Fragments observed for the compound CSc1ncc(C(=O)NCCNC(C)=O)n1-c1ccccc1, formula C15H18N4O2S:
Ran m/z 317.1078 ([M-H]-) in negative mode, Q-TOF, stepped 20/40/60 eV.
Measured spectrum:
strong (>30%): 275.0962 317.1072
medium (5-30%): 97.9939 257.0870 302.0822 135.0928
weak (<5%): 92.0506
CCS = 185.6
